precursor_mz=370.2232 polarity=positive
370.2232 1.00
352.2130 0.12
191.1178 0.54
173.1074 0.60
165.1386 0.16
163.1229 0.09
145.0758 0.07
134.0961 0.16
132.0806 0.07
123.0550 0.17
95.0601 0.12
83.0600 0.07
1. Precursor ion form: [M+H]+
2. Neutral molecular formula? C20H27N5O2
3. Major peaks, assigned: 352.2130 C20H26N5O+, 191.1178 C11H15N2O+, 173.1074 C11H13N2+, 165.1386 C10H17N2+, 163.1229 C10H15N2+, 134.0961 C9H12N+, 123.0550 C6H7N2O+, 95.0601 C5H7N2+
4. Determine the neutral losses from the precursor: H2O (water) to 352.2130
5. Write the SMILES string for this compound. Cn1cc(C(=O)Nc2ccc(N3CCOCC3)cn2)c(C2CCCCC2)n1
6. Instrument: Orbitrap ID-X
7. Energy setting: stepped or merged NCE 20/45/60
